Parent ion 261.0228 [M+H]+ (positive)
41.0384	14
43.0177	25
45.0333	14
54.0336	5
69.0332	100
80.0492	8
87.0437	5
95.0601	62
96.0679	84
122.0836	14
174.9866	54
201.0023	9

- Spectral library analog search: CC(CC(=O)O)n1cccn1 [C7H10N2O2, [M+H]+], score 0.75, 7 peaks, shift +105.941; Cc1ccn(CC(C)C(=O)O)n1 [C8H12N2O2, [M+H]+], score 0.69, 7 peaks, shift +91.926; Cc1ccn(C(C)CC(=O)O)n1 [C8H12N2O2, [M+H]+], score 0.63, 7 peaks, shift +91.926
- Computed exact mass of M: 260.0160
- Neutral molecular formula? C9H13BrN2O2
- Predicted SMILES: Cc1nn(C(C)CC(=O)O)c(C)c1Br
- Name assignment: 3-(4-Bromo-3,5-dimethyl-pyrazol-1-yl)-butyric acid
- Instrument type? Orbitrap ID-X
- CE: 60% (normalized)
